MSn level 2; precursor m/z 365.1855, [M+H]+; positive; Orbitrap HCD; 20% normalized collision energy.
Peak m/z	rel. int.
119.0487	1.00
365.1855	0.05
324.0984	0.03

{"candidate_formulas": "C10H24F4N8S (+0.4 ppm), C22H24N2O3 (-1.3 ppm), C11H26F2N4O7 (+3.5 ppm); 30 CHNOPSFCl formulas within 5 ppm", "formula": "C22H24N2O3", "fragments": "119.0487 C8H7O+", "groups": "amide, benzene ring, piperidine", "smiles": "Cc1ccccc1C(=O)NC1CCN(C(=O)C2COc3ccccc32)CC1"}
